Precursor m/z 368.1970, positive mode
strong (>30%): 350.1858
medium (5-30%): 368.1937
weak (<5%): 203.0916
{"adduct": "[M+H]+", "candidate_formulas": "C21H25N3O3 (+0.4 ppm), C9H25F4N9S (+2.0 ppm), C17H29F3NO2P (+2.5 ppm); 24 CHNOPSFCl formulas within 5 ppm", "formula": "C21H25N3O3", "fragments": "350.1858 C21H24N3O2+", "smiles": "CC(C)C(=O)Nc1cc(C(=O)N2CCC(O)(c3ccccc3)CC2)ccn1", "instrument": "Orbitrap ID-X", "collision_energy": "20% (normalized)"}
